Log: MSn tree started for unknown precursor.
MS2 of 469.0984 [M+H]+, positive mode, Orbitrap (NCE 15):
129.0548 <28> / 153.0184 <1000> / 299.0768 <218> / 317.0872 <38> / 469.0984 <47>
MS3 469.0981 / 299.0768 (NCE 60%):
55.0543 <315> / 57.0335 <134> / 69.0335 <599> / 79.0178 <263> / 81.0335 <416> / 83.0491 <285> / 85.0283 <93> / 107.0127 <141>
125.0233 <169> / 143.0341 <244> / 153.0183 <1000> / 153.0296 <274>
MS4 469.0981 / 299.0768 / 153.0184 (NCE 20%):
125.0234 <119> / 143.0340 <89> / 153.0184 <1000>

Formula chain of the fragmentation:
C20H21O13+, minus C7H6O5 gives C13H15O8+, minus C6H10O4 gives C7H5O4+
1. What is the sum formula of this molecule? C20H20O13
2. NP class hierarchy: Shikimates and Phenylpropanoids; Phenolic acids (C6-C1)
3. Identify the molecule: Ginnalin a
4. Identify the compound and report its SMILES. O=C(OCC1OCC(OC(=O)c2cc(O)c(O)c(O)c2)C(O)C1O)c1cc(O)c(O)c(O)c1
5. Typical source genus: Acer
